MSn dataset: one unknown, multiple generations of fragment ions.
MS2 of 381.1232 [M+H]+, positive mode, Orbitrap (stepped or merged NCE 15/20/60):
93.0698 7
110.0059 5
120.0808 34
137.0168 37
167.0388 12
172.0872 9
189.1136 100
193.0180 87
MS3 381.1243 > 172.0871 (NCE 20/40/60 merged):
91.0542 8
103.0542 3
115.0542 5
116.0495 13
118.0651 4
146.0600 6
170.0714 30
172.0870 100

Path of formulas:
C17H17N8OS+ -(C7H7N5OS)-> C10H10N3+
1. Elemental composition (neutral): C17H16N8OS
2. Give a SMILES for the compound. O=C(NCc1ccccc1Cn1cncn1)Nc1cn[nH]c1-c1nccs1
